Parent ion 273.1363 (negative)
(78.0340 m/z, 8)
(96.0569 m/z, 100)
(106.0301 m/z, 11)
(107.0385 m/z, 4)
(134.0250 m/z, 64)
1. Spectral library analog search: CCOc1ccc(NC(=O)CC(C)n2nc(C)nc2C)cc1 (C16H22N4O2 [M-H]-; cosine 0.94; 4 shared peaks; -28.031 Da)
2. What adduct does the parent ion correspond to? [M-H]-
3. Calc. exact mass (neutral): 274.1430
4. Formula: C14H18N4O2
5. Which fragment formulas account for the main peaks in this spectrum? 134.0250 C7H4NO2-, 106.0301 C6H4NO-, 96.0569 C4H6N3-, 78.0340 C5H4N-
6. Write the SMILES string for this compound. C(CC(=O)Nc1ccc(OC)cc1)n1nc(C)nc1C
7. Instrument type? Bruker timsTOF Pro 2
8. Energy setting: 40 eV
9. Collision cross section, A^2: 171.8
